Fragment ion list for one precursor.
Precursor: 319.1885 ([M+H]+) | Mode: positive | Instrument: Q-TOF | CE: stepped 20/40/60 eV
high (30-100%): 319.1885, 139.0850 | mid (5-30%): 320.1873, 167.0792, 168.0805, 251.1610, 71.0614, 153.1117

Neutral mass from [M+H]+: 319.1885 - 1.0073 = 318.1812 Da.
Mass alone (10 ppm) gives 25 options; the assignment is C15H22N6O2, error +2.5 ppm, RDBE 8.
Sub-formulas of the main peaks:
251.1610 C11H19N6O+, loss of C4H4O
153.1117 C7H13N4+, loss of C8H10N2O2
139.0850 C7H11N2O+, loss of C8H12N4O
71.0614 C3H7N2+, loss of C12H16N4O2
Annotated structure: 4-(3-ethyl-1,2,4-oxadiazol-5-yl)-1-[3-(1H-1,2,4-triazol-1-yl)piperidin-1-yl]butan-1-one (C15H22N6O2), CCc1noc(CCCC(=O)N2CCCC(n3cncn3)C2)n1
